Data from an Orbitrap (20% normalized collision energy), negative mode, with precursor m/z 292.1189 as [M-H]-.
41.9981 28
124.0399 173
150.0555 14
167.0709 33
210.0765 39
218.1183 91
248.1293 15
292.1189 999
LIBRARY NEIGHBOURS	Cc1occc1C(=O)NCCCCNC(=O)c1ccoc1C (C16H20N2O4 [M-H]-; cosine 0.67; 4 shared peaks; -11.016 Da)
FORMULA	C15H19NO5
FRAGMENTS	218.1183 C13H16NO2-; 210.0765 C10H12NO4-; 167.0709 C9H11O3-; 124.0399 C6H6NO2-
DIAGNOSTIC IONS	41.9981 = cyanate
SMILES	Cc1coc(C(=O)NC2CCOC3(C2)CC(C(=O)O)C3)c1
